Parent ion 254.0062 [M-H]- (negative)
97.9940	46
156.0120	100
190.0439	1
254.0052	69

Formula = C9H9N3O2S2
Fragments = 156.0120 C6H6NO2S-, 97.9940 C3H2N2S-
Rdbe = 7
Class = Benzenesulfonamides
Groups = aniline nitrogen, sulfonamide, benzene ring, thiazole
Smiles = Nc1ccc(S(=O)(=O)Nc2nccs2)cc1
Name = sulfathiazole
Instrument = Orbitrap ID-X
Collision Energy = NCE 20
